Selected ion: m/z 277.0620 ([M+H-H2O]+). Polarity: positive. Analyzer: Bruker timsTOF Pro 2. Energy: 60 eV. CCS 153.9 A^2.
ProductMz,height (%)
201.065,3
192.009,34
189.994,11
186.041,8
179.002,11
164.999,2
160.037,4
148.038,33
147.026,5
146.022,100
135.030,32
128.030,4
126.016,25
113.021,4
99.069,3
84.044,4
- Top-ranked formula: C11H13F3N2O2S
- Structure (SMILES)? C(O)C(C)NC(=O)CSc1ccc(C(F)(F)F)cn1
